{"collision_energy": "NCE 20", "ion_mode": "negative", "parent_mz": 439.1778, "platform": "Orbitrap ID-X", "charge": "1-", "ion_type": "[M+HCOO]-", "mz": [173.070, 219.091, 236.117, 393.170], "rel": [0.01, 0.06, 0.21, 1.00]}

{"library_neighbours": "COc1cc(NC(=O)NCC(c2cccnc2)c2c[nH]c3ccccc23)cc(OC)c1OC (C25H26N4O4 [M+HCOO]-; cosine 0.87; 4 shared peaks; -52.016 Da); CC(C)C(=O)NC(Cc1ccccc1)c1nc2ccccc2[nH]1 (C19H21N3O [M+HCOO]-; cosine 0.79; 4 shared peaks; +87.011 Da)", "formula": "C25H22N4O", "smiles": "O=C(Cn1ccc2ccccc21)NC(Cc1ccccc1)c1nc2ccccc2[nH]1"}
